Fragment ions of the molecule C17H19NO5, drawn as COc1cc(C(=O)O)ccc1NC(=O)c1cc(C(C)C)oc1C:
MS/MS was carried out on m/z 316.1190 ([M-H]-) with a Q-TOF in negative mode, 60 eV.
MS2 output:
strong (>30%): 107.0375 123.0820 133.0164
medium (5-30%): 108.0449 128.0473 134.0272 149.0437
CCS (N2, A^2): 269.6
